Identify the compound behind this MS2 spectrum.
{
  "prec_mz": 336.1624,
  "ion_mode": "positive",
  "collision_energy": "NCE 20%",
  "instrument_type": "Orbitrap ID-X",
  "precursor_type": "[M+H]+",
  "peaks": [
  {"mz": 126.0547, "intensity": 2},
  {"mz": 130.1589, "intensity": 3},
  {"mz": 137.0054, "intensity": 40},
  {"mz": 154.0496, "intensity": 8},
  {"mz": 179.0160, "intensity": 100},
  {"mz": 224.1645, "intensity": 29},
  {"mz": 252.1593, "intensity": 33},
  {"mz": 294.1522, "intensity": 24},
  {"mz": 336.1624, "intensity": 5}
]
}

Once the [M+H]+ adduct is accounted for, M = 336.1624 - 1.0073 = 335.1551 Da.
Exam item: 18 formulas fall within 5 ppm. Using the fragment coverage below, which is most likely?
C10H21N7O6 -0.6 ppm, 57%
C18H25NO3S -1.2 ppm, 100%
C19H18FN5 +1.5 ppm, 52%
C16H19F2N5O -1.9 ppm, 53%
C11H22FN7O2S +3.4 ppm, 55%
m/z 137.0054: C7H5OS+ (C18H25NO3S); unassigned (C10H21N7O6).
Result: C18H25NO3S explains the most MS/MS signal at -1.2 ppm, RDBE 7.
Identify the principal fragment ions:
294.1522 C16H24NO2S+, loss of C2H2O
252.1593 C14H22NO3+, loss of C4H4S
224.1645 C13H22NO2+, loss of C5H4OS
179.0160 C9H7O2S+, loss of C9H19NO
154.0496 C7H8NO3+, loss of C11H18S
137.0054 C7H5OS+, loss of C11H21NO2
Assign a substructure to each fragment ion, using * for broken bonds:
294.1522 *C1=C(O)C(=O)N(CC(CC)CCCC)C1c1cccs1
252.1593 *C1C(C(C)=O)=C(O)C(=O)N1CC(CC)CCCC
179.0160 *C(O)=C(C(C)=O)C(*)c1cccs1
154.0496 *CN1C(=O)C(O)=C(C(C)=O)C1*
The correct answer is 4-acetyl-1-(2-ethylhexyl)-3-hydroxy-5-(2-thienyl)-1,5-dihydro-2H-pyrrol-2-one, C18H25NO3S, SMILES C(C(CC)CCCC)N1C(=O)C(O)=C(C(C)=O)C1c1cccs1.
